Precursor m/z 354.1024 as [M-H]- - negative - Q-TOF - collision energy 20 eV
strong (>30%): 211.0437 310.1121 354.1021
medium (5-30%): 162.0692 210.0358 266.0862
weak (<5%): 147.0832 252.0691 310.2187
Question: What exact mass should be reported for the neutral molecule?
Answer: 355.1090
Question: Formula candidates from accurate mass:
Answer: C13H23Cl2F4NO (+1.1 ppm), C16H21NO6S (+2.0 ppm), C17H14F5N3 (-3.1 ppm), C15H16F3N5S (+5.1 ppm), C17H22FNO2S2 (+5.8 ppm); 83 CHNOPSFCl formulas within 10 ppm
Question: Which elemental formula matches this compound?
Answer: C16H21NO6S
Question: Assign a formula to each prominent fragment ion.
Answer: 310.1121 C15H20NO4S-; 266.0862 C13H16NO3S-; 211.0437 C10H11O3S-; 147.0832 C10H11O-
Question: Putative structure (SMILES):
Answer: CC1OCCN(S(=O)(=O)c2cccc3c2OC(C)(C)C3)C1C(=O)O
